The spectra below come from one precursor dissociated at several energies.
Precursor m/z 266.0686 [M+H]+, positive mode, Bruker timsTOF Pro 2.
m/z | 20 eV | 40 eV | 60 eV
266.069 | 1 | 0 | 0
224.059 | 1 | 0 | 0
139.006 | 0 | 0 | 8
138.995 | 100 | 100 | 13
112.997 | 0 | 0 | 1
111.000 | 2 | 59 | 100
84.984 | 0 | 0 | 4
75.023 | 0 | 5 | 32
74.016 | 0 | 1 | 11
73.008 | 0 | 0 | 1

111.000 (C6H4Cl+) becomes the base peak at high energy, while 138.995 (C7H4ClO+) holds that role at low energy.
fragments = 138.995 C7H4ClO+, 111.000 C6H4Cl+, 75.023 C6H3+, 74.016 C6H2+
formula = C12H12ClN3O2
smiles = N(C)(Cc1noc(C)n1)C(=O)c1ccccc1Cl
